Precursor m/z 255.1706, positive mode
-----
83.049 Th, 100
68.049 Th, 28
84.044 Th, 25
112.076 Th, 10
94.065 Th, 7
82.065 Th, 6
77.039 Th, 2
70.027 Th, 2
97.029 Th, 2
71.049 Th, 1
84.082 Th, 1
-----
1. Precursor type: [M+H]+
2. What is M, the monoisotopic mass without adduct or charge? 254.1630
3. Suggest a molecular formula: C13H22N2O3
4. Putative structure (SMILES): CC1(C)CN(C(=O)C23CNCC2CCO3)CCO1
5. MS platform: Bruker timsTOF Pro 2
6. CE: 60 eV
7. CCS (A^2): 159.6
